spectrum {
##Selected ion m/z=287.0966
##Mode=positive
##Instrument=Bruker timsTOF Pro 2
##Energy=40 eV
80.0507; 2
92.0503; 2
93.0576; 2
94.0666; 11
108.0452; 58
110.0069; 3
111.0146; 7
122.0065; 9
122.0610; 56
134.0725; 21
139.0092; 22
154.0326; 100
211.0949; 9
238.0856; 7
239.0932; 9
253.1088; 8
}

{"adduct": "[M+H]+", "neutral_mass": "286.0888", "precursor_ion": "C14H15N4OS+", "formula": "C14H14N4OS", "smiles": "c1(C)c(C)nnc(SCc2ccc(OC)nc2)c1C#N"}
